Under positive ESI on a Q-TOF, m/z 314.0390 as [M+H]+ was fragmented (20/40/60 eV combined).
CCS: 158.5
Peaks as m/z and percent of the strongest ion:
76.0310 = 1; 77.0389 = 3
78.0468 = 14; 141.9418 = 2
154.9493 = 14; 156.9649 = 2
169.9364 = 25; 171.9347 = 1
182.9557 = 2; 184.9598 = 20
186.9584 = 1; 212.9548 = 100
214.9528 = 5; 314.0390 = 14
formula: C13H16BrNO3
smiles: COc1ccc(Br)c(C(=O)N2CCOC(C)C2)c1
